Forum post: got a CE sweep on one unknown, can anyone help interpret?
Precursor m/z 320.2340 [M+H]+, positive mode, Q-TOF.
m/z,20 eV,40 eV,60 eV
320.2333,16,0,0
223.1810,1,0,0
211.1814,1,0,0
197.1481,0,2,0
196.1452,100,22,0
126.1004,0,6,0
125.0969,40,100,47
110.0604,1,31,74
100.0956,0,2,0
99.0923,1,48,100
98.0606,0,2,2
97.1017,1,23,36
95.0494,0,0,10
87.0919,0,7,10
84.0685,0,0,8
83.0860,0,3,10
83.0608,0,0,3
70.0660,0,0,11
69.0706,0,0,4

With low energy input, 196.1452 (C10H18N3O+) is the prominent product ion; with high energy input, 99.0923 (C5H11N2+) is.
1. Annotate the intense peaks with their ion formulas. 196.1452 C10H18N3O+; 125.0969 C8H13O+; 110.0604 C6H8NO+; 99.0923 C5H11N2+; 97.1017 C7H13+; 87.0919 C4H11N2+; 83.0860 C6H11+; 70.0660 C4H8N+
2. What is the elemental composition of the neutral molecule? C18H29N3O2
3. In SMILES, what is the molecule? Cc1nc(CN2CCN(C(=O)C3C(C)(C)C3(C)C)CC2)oc1C
